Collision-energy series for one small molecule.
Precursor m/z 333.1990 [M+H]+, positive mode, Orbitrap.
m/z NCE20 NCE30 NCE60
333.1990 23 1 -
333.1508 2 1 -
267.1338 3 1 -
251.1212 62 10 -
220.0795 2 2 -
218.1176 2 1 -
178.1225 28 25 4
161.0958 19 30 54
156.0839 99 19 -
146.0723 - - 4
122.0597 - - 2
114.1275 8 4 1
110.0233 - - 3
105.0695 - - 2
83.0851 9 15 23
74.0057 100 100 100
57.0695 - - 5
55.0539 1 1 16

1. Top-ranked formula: C19H28N2OS
2. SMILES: CN(C(=S)NC(=O)c1ccc(C(C)(C)C)cc1)C1CCCCC1
